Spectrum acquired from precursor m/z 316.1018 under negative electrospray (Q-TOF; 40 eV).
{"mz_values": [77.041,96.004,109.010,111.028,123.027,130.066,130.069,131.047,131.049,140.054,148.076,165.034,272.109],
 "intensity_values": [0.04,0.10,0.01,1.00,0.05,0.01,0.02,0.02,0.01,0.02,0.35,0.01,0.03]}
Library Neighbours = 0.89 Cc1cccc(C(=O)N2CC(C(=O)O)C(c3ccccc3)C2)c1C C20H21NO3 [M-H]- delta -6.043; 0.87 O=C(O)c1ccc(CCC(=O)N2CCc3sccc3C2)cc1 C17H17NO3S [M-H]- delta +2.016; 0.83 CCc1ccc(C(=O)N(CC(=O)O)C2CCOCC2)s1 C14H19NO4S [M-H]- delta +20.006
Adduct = [M-H]-
Neutral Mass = 317.1086
Formula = C17H19NO3S
Rdbe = 9
Smiles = CC(CNC(=O)CCc1ccc(C(=O)O)cc1)c1cccs1
